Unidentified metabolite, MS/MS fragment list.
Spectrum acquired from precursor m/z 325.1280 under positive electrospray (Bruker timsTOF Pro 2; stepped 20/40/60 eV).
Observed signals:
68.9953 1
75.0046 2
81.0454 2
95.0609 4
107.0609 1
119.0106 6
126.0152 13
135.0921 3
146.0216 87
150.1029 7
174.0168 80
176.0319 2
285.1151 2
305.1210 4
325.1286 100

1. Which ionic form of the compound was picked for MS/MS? [M+H]+
2. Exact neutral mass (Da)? 324.1198
3. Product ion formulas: 174.0168 C7H3F3NO+, 146.0216 C6H3F3N+, 126.0152 C6H2F2N+
4. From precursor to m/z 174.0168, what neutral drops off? C8H13N3
5. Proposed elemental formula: C15H15F3N4O
6. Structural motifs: amide; pyridine; piperidine; pyrazole; trifluoromethyl
7. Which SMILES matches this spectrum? O=C(c1cnccc1C(F)(F)F)N1CCC(c2ccn[nH]2)CC1
